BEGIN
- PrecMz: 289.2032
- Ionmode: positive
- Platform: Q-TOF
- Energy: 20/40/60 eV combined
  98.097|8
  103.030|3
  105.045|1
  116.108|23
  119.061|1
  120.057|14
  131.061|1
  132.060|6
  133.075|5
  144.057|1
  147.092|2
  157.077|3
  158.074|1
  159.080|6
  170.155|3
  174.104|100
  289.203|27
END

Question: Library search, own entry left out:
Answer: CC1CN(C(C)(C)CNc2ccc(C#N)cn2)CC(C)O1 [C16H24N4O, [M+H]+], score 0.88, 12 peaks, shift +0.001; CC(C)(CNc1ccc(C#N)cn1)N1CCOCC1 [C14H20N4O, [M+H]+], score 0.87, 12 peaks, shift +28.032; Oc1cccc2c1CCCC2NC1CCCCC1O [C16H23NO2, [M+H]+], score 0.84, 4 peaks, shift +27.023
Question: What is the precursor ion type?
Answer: [M+H]+
Question: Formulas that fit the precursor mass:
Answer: C16H24N4O (+3.2 ppm), C15H29ClN2O (-3.2 ppm), C16H32S2 (+4.8 ppm), C15H28O5 (+7.8 ppm); 9 CHNOPSFCl formulas within 10 ppm
Question: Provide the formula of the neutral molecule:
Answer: C16H24N4O
Question: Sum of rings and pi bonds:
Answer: 7
Question: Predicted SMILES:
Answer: C(Nc1ncccc1C#N)C(C)(C)N1CC(C)OC(C)C1
